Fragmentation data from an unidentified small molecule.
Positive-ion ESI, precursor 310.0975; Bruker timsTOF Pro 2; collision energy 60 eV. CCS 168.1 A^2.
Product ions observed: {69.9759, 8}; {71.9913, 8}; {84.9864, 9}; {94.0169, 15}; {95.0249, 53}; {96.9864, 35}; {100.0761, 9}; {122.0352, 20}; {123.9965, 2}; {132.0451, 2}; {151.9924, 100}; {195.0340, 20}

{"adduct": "[M+H]+", "formula": "C12H15N5O3S", "smiles": "CN(CC(=O)N1CCOCC1)c1nnc(-c2ccon2)s1"}
